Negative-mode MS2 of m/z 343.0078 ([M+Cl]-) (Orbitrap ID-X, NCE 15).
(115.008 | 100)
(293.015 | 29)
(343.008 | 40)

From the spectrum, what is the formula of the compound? C8H8N10S2. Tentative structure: Cn1nnnc1Sc1ccc(Sc2nnnn2C)nn1.
